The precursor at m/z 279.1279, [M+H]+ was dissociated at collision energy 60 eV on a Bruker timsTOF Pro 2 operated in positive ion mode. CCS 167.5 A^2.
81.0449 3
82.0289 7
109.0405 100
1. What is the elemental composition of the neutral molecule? C13H18N4OS
2. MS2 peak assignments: 109.0405 C5H5N2O+, 81.0449 C4H5N2+
3. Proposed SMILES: Cn1cc(C(=O)Nc2nc(CC(C)(C)C)cs2)cn1
4. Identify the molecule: N-[4-(2,2-dimethylpropyl)-1,3-thiazol-2-yl]-1-methyl-1H-pyrazole-4-carboxamide
